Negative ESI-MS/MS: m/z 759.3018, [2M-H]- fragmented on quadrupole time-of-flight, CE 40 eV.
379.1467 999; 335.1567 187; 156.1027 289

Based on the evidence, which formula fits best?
C19H22F2N2O4
Fragment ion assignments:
156.1027 C8H14NO2-
Detected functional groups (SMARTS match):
carboxylic acid, amide, lactam, benzene ring, piperidine, aryl fluoride
Proposed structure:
O=C(O)CCC1CCCN(C(=O)C2CCN(c3cc(F)cc(F)c3)C2=O)C1
